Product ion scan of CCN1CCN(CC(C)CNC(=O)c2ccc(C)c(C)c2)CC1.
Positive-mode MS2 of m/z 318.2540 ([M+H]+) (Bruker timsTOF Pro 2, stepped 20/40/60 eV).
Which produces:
strong (>30%): 105.070 133.065 204.139 318.255
medium (5-30%): 79.054
weak (<5%): 77.039 103.054
